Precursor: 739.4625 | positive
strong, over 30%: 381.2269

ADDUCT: [2M+Na]+
NEUTRAL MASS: 358.2369
FORMULA: C20H30N4O2
INSTRUMENT: Bruker timsTOF Pro 2
COLLISION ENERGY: stepped 20/40/60 eV
CCS: 272.5
